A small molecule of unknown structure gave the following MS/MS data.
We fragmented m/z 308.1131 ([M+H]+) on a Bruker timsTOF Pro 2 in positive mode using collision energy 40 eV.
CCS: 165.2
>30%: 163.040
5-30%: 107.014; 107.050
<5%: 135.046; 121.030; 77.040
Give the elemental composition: C15H17NO6. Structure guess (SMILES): O=C(O)CC1CN(C(=O)c2cccc3c2OCCO3)CCO1.
